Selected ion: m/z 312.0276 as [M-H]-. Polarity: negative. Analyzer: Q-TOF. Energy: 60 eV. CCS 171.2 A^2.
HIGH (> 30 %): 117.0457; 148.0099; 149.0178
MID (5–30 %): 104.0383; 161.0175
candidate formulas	C15H11N3OS2 (+1.7 ppm), C14H7N3O6 (+4.4 ppm), C13H8N5O3P (-5.1 ppm), C11H17ClFNO2S2 (-7.8 ppm), C9H11ClF3N5S (-8.6 ppm); 77 CHNOPSFCl formulas within 10 ppm
formula	C15H11N3OS2
smiles	c1csc(-c2cnc(CSc3nc4ccccc4[nH]3)o2)c1
